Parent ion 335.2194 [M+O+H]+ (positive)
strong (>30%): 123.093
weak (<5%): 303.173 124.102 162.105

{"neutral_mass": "318.2168", "formula": "C16H26N6O", "fragments": "123.093 C7H11N2+", "smiles": "Cc1nn(C)c(C)c1CN1CCCC(O)(Cc2nncn2C)C1", "instrument": "Bruker timsTOF Pro 2", "collision_energy": "20 eV", "ccs": "185.3"}
